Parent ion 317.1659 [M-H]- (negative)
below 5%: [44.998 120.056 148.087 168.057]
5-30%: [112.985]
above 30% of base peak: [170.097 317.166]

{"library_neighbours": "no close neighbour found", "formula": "C21H22N2O", "fragments": "170.097 C12H12N-, 168.057 C12H8O-", "groups": "amide, benzene ring, pyridine", "smiles": "CCc1nc2ccccc2c(C(=O)Nc2c(C)cccc2C)c1C", "name": "N-(2,6-dimethylphenyl)-2-ethyl-3-methylquinoline-4-carboxamide", "instrument": "Orbitrap ID-X", "collision_energy": "merged NCE 20/45/60"}
